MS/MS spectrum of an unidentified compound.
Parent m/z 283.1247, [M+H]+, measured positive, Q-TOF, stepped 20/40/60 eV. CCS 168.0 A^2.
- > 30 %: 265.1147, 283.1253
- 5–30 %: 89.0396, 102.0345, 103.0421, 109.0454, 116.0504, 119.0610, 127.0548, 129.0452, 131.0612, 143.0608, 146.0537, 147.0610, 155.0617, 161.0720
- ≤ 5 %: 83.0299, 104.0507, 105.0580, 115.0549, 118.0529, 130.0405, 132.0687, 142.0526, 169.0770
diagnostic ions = 109.0454 = fluorobenzyl
formula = C17H15FN2O
smiles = C1(c2ccc(F)cc2)CC(O)CN1c1ccc(C#N)cc1
